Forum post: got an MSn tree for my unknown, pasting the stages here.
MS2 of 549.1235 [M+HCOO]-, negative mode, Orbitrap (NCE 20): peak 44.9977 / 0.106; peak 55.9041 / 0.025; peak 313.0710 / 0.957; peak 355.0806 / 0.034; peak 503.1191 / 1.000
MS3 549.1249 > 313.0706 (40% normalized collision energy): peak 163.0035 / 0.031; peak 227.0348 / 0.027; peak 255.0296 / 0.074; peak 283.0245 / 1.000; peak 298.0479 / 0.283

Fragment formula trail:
C25H25O14- -(C8H12O8)-> C17H13O6-
{"formula": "C24H24O12", "class": "Phenylpropanoids and polyketides / Flavonoids", "np_class": "Shikimates and Phenylpropanoids > Flavonoids > Flavones", "smiles": "COC(=O)C1OC(Oc2cc3oc(-c4ccc(OC)cc4)cc(=O)c3c(O)c2OC)C(O)C(O)C1O", "name": "Comanthosid A"}
